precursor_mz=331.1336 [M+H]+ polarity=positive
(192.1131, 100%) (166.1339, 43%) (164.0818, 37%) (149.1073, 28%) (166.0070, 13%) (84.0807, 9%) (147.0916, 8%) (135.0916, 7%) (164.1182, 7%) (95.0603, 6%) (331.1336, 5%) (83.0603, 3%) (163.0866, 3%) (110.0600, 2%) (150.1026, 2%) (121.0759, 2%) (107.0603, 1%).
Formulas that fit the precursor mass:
C15H18N6OS (+0.1 ppm), C13H20FN4O3P (+1.9 ppm), C14H22N2O5S (+4.2 ppm), C16H20F2O5 (-4.7 ppm); 33 CHNOPSFCl formulas within 5 ppm
Formula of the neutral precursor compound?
C15H18N6OS
Fragment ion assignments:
192.1131 C10H14N3O+, 166.1339 C9H16N3+, 166.0070 C6H4N3OS+, 164.0818 C8H10N3O+, 149.1073 C9H13N2+
Report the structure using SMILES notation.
n1sc(NC(=O)N2CCC(c3cnn(C)c3)CC2)c(C#N)c1C
Which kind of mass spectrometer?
Orbitrap ID-X
Energy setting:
30% (normalized)
